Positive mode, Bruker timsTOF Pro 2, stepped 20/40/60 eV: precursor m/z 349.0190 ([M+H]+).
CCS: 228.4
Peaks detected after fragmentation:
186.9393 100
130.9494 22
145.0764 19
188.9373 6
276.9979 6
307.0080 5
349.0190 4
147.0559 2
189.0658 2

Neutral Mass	348.0110
Precursor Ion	C15H14BrN2O3+
Fragments	307.0080 C13H12BrN2O2+, 276.9979 C12H10BrN2O+, 186.9393 C6H4BrO2+, 145.0764 C9H9N2+, 130.9494 C4H4Br+
Formula	C15H13BrN2O3
Rdbe	10
Groups	amide; lactam; benzene ring; furan; aryl bromide
Smiles	Cc1cc(Br)oc1C(=O)N1CCC(=O)Nc2ccccc21
